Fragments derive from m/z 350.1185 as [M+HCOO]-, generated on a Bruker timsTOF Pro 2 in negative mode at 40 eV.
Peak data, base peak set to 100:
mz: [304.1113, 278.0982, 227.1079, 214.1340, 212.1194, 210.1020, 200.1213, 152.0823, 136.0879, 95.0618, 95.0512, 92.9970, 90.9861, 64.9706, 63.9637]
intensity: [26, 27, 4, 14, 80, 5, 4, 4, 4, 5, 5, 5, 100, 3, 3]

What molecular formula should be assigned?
C15H19N3O2S
Deduced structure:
O=S1(=O)CCc2nnc(CCCc3ccccc3)n2CC1
Any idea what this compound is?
3-(3-phenylpropyl)-5H,6H,8H,9H-7lambda6-[1,2,4]triazolo[4,3-d][1,4]thiazepine-7,7-dione
